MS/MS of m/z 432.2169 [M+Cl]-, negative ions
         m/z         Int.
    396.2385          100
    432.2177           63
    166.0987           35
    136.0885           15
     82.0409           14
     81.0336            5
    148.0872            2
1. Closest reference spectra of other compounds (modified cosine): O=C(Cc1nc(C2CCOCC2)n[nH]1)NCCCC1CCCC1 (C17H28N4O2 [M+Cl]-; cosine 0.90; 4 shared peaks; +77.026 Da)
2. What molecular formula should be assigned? C22H31N5O2
3. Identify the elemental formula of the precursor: C22H31ClN5O2-
4. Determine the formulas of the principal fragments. 396.2385 C22H30N5O2-; 166.0987 C8H12N3O-; 136.0885 C7H10N3-; 82.0409 C3H4N3-; 81.0336 C5H5O-
5. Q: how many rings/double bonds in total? 10
6. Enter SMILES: CC(C)(CNC(=O)Nc1ccnn1CC1CCOC1)N1CCc2ccccc2C1
7. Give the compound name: 1-[2-methyl-2-(1,2,3,4-tetrahydroisoquinolin-2-yl)propyl]-3-{1-[(oxolan-3-yl)methyl]-1H-pyrazol-5-yl}urea
8. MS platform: Bruker timsTOF Pro 2
9. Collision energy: stepped 20/40/60 eV
10. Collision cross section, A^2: 207.6
